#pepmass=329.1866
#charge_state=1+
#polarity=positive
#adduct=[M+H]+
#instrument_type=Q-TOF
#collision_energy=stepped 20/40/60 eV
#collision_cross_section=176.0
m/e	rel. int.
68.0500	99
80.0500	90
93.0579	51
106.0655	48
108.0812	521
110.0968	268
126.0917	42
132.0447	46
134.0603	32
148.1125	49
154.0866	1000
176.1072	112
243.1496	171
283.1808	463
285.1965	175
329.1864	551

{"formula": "C19H24N2O3", "smiles": "O=C(O)C1CCC(C(=O)N2CCCCc3ccccc32)N1C1CC1", "name": "1-cyclopropyl-5-(2,3,4,5-tetrahydro-1H-1-benzazepine-1-carbonyl)pyrrolidine-2-carboxylic acid"}
